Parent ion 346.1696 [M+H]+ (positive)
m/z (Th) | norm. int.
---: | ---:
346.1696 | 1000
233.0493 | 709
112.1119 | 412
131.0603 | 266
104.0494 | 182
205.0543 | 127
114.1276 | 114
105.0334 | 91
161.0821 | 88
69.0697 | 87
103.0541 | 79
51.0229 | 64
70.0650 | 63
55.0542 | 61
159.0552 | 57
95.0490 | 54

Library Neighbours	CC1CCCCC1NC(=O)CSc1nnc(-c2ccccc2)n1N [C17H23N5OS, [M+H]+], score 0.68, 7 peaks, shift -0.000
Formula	C17H23N5OS
Fragments	233.0493 C10H9N4OS+, 205.0543 C9H9N4S+, 114.1276 C7H16N+, 112.1119 C7H14N+, 104.0494 C7H6N+
Smiles	CC1CCCC(C)N1C(=O)CSc1nnc(-c2ccccc2)n1N
Instrument	Orbitrap ID-X, MSn scans merged into one pseudo-MS2
Collision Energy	NCE 20/40/45/60 merged
